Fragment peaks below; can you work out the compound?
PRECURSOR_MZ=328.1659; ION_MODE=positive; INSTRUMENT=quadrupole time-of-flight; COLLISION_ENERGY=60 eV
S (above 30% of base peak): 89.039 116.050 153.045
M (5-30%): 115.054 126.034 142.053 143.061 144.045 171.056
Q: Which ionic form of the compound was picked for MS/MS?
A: [M+H]+
Q: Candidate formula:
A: C18H21N3O3
Q: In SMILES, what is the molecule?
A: O=C(c1ccccc1-c1cn[nH]c1)N1CCOC(C2CCCO2)C1
